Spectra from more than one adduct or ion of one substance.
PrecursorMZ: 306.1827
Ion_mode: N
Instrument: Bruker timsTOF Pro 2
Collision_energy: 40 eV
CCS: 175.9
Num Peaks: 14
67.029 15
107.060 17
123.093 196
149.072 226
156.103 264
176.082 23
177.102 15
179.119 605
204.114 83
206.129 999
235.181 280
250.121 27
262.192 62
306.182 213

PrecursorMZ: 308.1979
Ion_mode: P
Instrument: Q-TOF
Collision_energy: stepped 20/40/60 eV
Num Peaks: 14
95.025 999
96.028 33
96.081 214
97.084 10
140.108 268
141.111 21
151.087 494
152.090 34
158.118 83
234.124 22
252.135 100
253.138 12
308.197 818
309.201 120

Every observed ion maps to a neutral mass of 307.1900 from 306.1827 as [M-H]-; 307.1906 from 308.1979 as [M+H]+.
Neutral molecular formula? C16H25N3O3. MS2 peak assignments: from the [M+H]+ precursor, 252.135 C12H18N3O3+, 151.087 C8H11N2O+, 140.108 C8H14NO+, 96.081 C6H10N+, 95.025 C4H3N2O+. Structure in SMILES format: CC(C)(C)n1cc(C(=O)N2CCCC(CCC(=O)O)C2)cn1.
